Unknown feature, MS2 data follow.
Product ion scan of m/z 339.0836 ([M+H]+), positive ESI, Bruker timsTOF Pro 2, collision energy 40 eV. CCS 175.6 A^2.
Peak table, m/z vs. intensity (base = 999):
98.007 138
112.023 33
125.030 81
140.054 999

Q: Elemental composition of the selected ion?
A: C15H19N2O3S2+
Q: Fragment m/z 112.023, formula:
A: C5H6NS+
Q: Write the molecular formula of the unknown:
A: C15H18N2O3S2
Q: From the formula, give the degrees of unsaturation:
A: 8
Q: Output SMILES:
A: c1cnc(C(C)(CC)NS(=O)(=O)c2ccc3c(c2)CCO3)s1
